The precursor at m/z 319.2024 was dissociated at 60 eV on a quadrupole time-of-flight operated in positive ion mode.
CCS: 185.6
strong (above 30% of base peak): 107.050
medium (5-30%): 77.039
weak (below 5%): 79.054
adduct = [M+H]+
formula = C18H26N2O3
groups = urea; benzene ring
smiles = CC(C)COc1ccc(CNC(=O)NC2CC3CCC2O3)cc1
name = 1-{[4-(2-methylpropoxy)phenyl]methyl}-3-[(1S,2R,4R)-7-oxabicyclo[2.2.1]heptan-2-yl]urea
